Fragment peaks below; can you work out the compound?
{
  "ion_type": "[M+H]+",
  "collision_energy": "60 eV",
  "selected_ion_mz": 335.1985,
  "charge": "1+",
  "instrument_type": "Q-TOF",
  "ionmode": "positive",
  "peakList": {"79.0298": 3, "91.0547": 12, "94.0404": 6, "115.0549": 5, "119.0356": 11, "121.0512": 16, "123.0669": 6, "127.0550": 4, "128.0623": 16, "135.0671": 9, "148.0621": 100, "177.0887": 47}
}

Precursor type [M+H]+; M(neutral) = 335.1985 - 1.0073 = 334.1912 Da.
The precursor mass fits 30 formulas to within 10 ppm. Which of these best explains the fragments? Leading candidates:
C16H23FN6O -1.5 ppm, 100%
C19H22N6 +1.9 ppm, 100%
C18H27ClN4 -3.6 ppm, 37%
C16H26N6S -8.2 ppm, 100%
Fragment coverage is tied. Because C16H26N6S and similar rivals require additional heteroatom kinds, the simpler C19H22N6 is chosen (+1.9 ppm; RDBE 12).
Fragment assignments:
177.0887 C7H9N6+, loss of C12H14
148.0621 C6H6N5+, loss of C13H17N
135.0671 C6H7N4+, loss of C13H16N2
128.0623 C10H8+, loss of C9H15N6
119.0356 C5H3N4+, loss of C14H20N2
115.0549 C9H7+, loss of C10H16N6
91.0547 C7H7+, loss of C12H16N6; benzyl/tropylium
Record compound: 1-methyl-6-{8-phenyl-6-azaspiro[3.4]octan-6-yl}-1H-pyrazolo[3,4-d]pyrimidin-4-amine [C19H22N6] Cn1ncc2c(N)nc(N3CC(c4ccccc4)C4(CCC4)C3)nc21
